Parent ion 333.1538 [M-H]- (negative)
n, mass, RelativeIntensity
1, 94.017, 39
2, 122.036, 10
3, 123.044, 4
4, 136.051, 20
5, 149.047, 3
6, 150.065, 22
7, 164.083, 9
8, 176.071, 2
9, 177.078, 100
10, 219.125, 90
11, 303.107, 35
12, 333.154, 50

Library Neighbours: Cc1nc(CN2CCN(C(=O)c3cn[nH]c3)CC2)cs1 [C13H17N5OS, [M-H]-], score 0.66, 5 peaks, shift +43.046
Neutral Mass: 334.1605
Formula: C17H20F2N4O
Fragments: 303.107 C15H13F2N4O-; 219.125 C11H15N4O-; 177.078 C8H9N4O-; 164.083 C8H10N3O-; 136.051 C6H6N3O-; 123.044 C5H5N3O-; 122.036 C5H4N3O-; 94.017 C4H2N2O-
Rdbe: 9
Smiles: CCC(c1ccc(F)cc1F)N1CCN(C(=O)c2cn[nH]c2)CC1
Instrument: Bruker timsTOF Pro 2
Collision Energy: 40 eV
Ccs: 188.8
